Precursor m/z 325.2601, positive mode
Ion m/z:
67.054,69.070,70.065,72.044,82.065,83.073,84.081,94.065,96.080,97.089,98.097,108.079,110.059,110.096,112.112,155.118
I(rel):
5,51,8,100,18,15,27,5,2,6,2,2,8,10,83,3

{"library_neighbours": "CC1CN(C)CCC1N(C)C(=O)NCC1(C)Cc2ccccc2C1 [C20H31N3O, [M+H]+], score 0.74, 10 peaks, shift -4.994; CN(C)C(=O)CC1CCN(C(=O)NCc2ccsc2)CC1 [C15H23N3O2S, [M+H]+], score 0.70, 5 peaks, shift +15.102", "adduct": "[M+H]+", "candidate_formulas": "C17H32N4O2 (+0.9 ppm), C14H33FN4O3 (-2.6 ppm), C12H33ClN8 (+3.6 ppm), C15H31F3N4 (+8.5 ppm), C13H28N10 (+9.2 ppm); 7 CHNOPSFCl formulas within 10 ppm", "formula": "C17H32N4O2", "fragments": "112.112 C7H14N+, 84.081 C5H10N+, 82.065 C5H8N+, 72.044 C3H6NO+, 69.070 C5H9+", "diagnostic_ions": "84.081 = tetrahydropyridinium (piperidine type)", "smiles": "CC1CN(C)CCC1N(C)C(=O)C1CCCN(C(=O)N(C)C)C1", "instrument": "Bruker timsTOF Pro 2", "collision_energy": "60 eV", "ccs": "175.6"}
